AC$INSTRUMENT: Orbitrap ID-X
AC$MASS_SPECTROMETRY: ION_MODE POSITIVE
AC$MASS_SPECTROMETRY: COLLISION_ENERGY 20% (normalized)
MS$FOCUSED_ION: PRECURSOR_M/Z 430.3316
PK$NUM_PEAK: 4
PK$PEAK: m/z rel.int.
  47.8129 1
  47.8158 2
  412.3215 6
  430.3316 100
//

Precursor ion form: [M+H]+
From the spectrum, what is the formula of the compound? C27H43NO3
Which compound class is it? Lipids and lipid-like molecules > Steroids and steroid derivatives > Steroidal alkaloids
Annotated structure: CC1CCC2N(C1)CC1C3CC4C(CC(=O)C5CC(O)CCC54C)C3CCC1C2(C)O
Reference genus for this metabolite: Fritillaria
